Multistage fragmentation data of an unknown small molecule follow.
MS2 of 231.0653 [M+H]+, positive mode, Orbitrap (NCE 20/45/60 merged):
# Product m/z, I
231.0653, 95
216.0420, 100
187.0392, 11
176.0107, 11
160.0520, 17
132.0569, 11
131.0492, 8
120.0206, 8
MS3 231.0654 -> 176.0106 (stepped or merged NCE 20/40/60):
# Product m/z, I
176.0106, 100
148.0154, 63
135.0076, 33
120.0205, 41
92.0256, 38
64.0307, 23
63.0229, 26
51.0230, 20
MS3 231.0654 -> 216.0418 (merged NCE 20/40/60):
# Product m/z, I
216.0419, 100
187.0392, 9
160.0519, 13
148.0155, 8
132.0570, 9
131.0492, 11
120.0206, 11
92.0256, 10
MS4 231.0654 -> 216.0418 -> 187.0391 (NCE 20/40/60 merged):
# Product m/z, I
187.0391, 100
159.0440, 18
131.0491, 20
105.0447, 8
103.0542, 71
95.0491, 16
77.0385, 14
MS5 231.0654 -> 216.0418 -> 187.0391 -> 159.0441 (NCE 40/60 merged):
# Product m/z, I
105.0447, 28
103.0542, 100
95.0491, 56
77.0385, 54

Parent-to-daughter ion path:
C13H11O4+ -(CH3)-> C12H8O4+ -(CHO)-> C11H7O3+ -(CO)-> C10H7O2+
1. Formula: C13H10O4
2. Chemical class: 1-benzopyrans
3. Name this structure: Visnagin
4. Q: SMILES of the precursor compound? COc1c2ccoc2cc2oc(C)cc(=O)c12
